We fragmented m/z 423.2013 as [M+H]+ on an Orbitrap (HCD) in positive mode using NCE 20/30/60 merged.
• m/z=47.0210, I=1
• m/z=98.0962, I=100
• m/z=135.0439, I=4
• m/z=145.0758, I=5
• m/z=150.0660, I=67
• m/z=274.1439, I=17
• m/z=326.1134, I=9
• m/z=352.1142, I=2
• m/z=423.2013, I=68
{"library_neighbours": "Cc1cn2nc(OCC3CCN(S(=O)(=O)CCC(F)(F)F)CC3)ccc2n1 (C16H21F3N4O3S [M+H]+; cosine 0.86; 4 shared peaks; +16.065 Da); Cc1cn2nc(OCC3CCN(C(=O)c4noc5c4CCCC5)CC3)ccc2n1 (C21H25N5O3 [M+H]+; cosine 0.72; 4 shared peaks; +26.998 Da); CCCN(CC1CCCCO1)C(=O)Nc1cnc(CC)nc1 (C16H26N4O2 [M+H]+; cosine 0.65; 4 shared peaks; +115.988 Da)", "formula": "C23H26N4O4", "groups": "amide; benzene ring; piperidine; imidazole", "smiles": "Cc1cn2nc(OCC3CCN(C(=O)CC4COc5ccccc5O4)CC3)ccc2n1"}
